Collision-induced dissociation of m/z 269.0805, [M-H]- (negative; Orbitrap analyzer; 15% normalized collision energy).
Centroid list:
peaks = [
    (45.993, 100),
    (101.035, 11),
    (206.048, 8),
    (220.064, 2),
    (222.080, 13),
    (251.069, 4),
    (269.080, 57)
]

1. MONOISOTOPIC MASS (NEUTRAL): 270.0884
2. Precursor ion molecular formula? C11H14ClN4O2-
3. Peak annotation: 251.069 C11H12ClN4O-, 222.080 C11H13ClN3-, 206.048 C10H9ClN3-, 101.035 C3H5N2O2-, 45.993 NO2-
4. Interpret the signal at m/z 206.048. C10H9ClN3-
5. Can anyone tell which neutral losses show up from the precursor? H2O (water) to 251.069
6. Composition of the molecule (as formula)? C11H15ClN4O2
7. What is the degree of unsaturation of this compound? 6
8. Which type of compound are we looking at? Organoheterocyclic compounds > Pyridines and derivatives > Halopyridines
9. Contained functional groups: nitro; pyridine; aryl chloride
10. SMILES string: [N+](=O)([O-])C=C(NC)N(CC)Cc1ccc(Cl)nc1
11. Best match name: Nitenpyram
